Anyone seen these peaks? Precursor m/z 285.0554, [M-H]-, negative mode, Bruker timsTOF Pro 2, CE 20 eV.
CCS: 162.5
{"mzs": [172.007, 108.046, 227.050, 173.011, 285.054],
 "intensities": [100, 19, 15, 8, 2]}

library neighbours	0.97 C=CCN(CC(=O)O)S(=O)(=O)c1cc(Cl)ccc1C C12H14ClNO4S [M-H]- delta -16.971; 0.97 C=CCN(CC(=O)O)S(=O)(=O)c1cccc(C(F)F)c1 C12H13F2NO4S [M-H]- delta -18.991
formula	C11H14N2O5S
smiles	C=CCN(CC(=O)O)S(=O)(=O)c1ccc(OC)nc1
name	2-[N-(prop-2-en-1-yl)-6-methoxypyridine-3-sulfonamido]acetic acid
